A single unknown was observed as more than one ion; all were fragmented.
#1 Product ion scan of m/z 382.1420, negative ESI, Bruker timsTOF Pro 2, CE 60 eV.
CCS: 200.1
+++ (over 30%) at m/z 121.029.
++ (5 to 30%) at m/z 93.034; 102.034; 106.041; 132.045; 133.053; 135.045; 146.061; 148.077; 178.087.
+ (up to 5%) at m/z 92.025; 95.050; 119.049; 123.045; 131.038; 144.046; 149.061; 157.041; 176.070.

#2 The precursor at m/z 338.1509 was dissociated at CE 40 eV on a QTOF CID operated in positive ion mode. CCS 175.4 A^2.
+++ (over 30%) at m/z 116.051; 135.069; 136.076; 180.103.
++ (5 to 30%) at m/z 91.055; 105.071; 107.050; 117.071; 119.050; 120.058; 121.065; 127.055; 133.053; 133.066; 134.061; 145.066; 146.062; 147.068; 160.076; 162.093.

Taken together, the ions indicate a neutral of 337.1438 from 382.1420 as [M+HCOO]-, 337.1436 from 338.1509 as [M+H]+.
- What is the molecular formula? C19H19N3O3
- Peak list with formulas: from the [M+H]+ precursor, 180.103 C10H14NO2+; 162.093 C10H12NO+; 136.076 C8H10NO+; 135.069 C8H9NO+; 116.051 C8H6N+
- Top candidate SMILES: N#Cc1cccc(CNC(=O)N2CCOC(c3cccc(O)c3)C2)c1
